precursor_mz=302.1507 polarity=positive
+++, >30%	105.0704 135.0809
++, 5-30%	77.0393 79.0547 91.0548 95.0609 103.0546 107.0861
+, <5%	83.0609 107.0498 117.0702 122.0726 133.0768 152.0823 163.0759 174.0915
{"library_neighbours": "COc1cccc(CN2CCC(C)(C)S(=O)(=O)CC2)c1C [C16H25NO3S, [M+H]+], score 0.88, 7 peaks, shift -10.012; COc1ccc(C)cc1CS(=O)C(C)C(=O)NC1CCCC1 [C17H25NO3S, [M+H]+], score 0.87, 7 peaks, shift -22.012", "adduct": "[M+H]+", "neutral_mass": "301.1426", "formula": "C16H19N3O3", "fragments": "135.0809 C9H11O+, 107.0861 C8H11+, 105.0704 C8H9+, 103.0546 C8H7+, 79.0547 C6H7+", "diagnostic_ions": "77.0393 = phenyl", "smiles": "Cc1ccc(OCC(=O)NCc2nc(C3CC3)no2)cc1C", "instrument": "Bruker timsTOF Pro 2", "collision_energy": "40 eV", "ccs": "177.4"}
